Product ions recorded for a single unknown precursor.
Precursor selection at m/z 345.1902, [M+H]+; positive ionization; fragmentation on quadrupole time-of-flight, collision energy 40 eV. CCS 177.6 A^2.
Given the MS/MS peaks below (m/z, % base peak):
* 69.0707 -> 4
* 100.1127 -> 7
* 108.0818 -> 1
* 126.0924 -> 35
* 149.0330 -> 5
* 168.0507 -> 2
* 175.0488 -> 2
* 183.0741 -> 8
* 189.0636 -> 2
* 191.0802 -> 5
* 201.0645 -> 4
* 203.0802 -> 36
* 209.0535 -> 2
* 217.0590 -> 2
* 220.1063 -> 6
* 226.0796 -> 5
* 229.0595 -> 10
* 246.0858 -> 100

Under [M+H]+, neutral M equals 345.1902 - 1.0073 = 344.1829 Da.
44 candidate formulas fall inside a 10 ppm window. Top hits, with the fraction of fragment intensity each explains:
C11H29N4O6P +1.3 ppm, 74%
C16H23F3N4O +1.5 ppm, 93%
C14H20N10O +2.2 ppm, 90%
C10H25FN6O6 +2.8 ppm, 78%
Checked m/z 226.0796 again - fits C10H10F2N3O+ under C16H23F3N4O, nothing fits under C14H20N10O.
The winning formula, C16H23F3N4O, shows a +1.5 ppm deviation and RDBE 6.
The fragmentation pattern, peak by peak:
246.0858 C10H11F3N3O+, loss of C6H13N
229.0595 C10H8F3N2O+, loss of C6H16N2
220.1063 C9H13F3N3+, loss of C7H11NO
203.0802 C9H10F3N2+, loss of C7H14N2O
191.0802 C8H10F3N2+, loss of C8H14N2O
126.0924 C7H12NO+, loss of C9H12F3N3
100.1127 C6H14N+, loss of C10H10F3N3O
Cleavage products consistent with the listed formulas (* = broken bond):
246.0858 *C(=O)N1CCCC(c2ncc(C(F)(F)F)[nH]2)C1
220.1063 *N1CCCC(c2ncc(C(F)(F)F)[nH]2)C1
203.0802 *CCCC(C*)c1ncc(C(F)(F)F)[nH]1
126.0924 *C(=O)N(C)C1CCCC1
Spectrum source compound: CN(C(=O)N1CCCC(c2ncc(C(F)(F)F)[nH]2)C1)C1CCCC1, C16H23F3N4O.
